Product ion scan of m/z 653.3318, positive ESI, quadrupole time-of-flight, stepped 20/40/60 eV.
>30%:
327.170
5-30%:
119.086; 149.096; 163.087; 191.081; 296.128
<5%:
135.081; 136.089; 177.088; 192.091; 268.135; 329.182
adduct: [2M+H]+
formula: C19H22N2O3
smiles: CNC(=O)c1cccc(NC(=O)COc2c(C)ccc(C)c2C)c1
